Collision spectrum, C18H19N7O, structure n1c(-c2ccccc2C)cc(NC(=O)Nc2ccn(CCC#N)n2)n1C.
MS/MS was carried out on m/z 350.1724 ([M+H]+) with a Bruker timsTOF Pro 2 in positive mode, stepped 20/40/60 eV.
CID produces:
strong (>30%): 214.0981
medium (5-30%): 83.0243 84.0559 137.0825 188.1188 350.1732
weak (<5%): 91.0547 96.0559 130.0659 131.0719 144.0790 159.0560 171.0890 199.0744
